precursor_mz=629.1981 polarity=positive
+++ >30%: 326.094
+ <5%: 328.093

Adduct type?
[2M+Na]+
Exact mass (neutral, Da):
303.1041
So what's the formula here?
C15H17N3O2S
Which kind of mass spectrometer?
Bruker timsTOF Pro 2
CE:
20 eV
CCS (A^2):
237.3
